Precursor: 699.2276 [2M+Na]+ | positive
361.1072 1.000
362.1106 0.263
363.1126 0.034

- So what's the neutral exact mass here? 338.1179
- So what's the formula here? C18H15FN4O2
- Instrument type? Bruker timsTOF Pro 2
- Energy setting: 40 eV
- Collision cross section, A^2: 266.2
